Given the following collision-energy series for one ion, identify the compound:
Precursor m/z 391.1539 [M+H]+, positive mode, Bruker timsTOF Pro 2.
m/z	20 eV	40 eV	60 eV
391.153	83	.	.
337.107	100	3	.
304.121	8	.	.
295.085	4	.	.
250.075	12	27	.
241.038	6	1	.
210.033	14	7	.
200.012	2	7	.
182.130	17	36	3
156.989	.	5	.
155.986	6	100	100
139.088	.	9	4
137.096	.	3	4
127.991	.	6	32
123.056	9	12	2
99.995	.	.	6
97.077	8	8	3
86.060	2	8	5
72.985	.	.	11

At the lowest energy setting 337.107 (C15H18ClN4O3+) is the base peak; at the highest, 155.986 (C6H3ClNO2+) is.
FRAGMENTS: 337.107 C15H18ClN4O3+; 210.033 C10H9ClNO2+; 182.130 C9H16N3O+; 155.986 C6H3ClNO2+; 127.991 C5H3ClNO+; 123.056 C6H7N2O+
FORMULA: C19H23ClN4O3
SMILES: CCn1cc(C2CN(C(=O)c3cnc(OCC4CC4)c(Cl)c3)CCO2)cn1
